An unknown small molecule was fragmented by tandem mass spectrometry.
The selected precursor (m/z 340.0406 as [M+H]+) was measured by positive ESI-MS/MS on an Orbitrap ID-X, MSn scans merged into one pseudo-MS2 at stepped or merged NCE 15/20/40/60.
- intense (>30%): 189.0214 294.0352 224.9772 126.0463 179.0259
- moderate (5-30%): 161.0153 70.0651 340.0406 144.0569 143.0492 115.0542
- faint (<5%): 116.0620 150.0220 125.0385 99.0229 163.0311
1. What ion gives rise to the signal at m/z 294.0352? C14H13ClNO2S+
2. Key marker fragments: 70.0651 = pyrrolinium (proline/pyrrolidine immonium)
3. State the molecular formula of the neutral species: C15H14ClNO4S
4. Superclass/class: Naphthalene sulfonic acids and derivatives
5. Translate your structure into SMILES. O=C(O)C1CCCN1S(=O)(=O)c1cccc2cccc(Cl)c12
